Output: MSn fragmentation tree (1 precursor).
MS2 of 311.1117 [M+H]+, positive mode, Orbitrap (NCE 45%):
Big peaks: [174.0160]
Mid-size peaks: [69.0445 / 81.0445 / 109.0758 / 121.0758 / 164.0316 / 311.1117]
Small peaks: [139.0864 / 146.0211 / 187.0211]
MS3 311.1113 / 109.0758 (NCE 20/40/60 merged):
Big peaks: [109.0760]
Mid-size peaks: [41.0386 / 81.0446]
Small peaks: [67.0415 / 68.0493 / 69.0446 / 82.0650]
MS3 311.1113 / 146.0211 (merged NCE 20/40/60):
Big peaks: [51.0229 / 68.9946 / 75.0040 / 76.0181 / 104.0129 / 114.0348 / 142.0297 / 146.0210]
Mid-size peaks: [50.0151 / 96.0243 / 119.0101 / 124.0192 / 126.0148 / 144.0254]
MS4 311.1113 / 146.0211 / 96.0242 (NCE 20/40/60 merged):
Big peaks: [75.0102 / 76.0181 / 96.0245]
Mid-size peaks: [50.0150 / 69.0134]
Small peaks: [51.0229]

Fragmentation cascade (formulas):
C14H14F3N4O+, minus C8H5F3N2O gives C6H9N2+
C14H14F3N4O+, minus C8H11N3O gives C6H3F3N+, minus CF2 gives C5H3FN+
Neutral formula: C14H13F3N4O. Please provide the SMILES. O=C(c1ccc(C(F)(F)F)nc1)N1CC(Cn2ccnc2)C1.
